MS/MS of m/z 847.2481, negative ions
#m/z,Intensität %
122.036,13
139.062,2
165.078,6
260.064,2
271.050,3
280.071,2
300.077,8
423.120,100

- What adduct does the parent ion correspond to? [2M-H]-
- Chemical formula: C18H16F4N6O2
- MS2 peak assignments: 300.077 C13H10F4N3O-, 165.078 C7H9N4O-, 122.036 C5H4N3O-
- Structure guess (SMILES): C1CN(C(=O)CCc2nnc[nH]2)CC1(c1nc(-c2ccc(F)cc2)no1)C(F)(F)F
- Which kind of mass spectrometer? Bruker timsTOF Pro 2
- Energy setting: stepped 20/40/60 eV
- CCS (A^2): 264.6
